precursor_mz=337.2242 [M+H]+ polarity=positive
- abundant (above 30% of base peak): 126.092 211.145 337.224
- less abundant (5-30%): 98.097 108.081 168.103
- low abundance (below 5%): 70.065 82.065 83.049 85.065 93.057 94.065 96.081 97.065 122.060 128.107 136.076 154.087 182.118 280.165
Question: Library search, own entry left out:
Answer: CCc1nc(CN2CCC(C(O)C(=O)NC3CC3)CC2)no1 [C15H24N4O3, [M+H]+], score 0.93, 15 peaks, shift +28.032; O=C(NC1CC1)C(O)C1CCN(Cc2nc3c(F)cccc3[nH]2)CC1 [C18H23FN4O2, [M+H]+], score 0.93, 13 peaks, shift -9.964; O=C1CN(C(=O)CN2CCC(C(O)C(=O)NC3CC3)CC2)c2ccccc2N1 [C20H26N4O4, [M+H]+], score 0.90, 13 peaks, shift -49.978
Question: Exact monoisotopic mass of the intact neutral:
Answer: 336.2161
Question: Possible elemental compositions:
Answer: C17H28N4O3 (+2.3 ppm), C15H33N2O4P (-2.6 ppm), C12H29ClN8O (+4.9 ppm), C11H29N8O2P (+5.4 ppm), C10H25FN10O2 (+6.9 ppm); 18 CHNOPSFCl formulas within 10 ppm
Question: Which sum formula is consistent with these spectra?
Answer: C17H28N4O3
Question: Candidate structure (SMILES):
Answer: CCCCc1nc(CN2CCC(C(O)C(=O)NC3CC3)CC2)no1
Question: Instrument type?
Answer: Bruker timsTOF Pro 2
Question: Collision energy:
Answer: 20/40/60 eV combined
Question: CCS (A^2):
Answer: 185.9
